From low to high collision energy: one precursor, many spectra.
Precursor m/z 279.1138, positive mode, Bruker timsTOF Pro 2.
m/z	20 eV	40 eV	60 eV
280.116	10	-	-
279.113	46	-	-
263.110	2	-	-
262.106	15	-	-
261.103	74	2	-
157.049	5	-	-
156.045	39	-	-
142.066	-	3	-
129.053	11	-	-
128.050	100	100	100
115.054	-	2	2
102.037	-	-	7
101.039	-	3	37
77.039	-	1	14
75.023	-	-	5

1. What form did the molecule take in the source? [M+H]+
2. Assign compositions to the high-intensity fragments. 261.103 C17H13N2O+; 156.045 C10H6NO+; 128.050 C9H6N+; 77.039 C6H5+
3. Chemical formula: C17H14N2O2
4. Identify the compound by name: N-(2-methoxyphenyl)isoquinoline-1-carboxamide
5. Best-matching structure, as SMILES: COc1ccccc1NC(=O)c1nccc2ccccc12
